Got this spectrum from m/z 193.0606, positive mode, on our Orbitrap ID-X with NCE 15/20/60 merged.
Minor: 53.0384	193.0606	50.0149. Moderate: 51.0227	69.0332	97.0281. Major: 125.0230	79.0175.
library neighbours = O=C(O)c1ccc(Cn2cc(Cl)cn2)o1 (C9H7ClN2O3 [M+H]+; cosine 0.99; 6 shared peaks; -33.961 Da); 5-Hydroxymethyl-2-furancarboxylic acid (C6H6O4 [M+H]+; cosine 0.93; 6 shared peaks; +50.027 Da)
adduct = [M+H]+
candidate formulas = C7H10F2N2S (+0.2 ppm), C9H8N2O3 (-0.9 ppm)
formula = C9H8N2O3
fragments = 125.0230 C6H5O3+; 97.0281 C5H5O2+; 79.0175 C5H3O+; 69.0332 C4H5O+; 51.0227 C4H3+
smiles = O=C(O)c1ccc(Cn2cccn2)o1
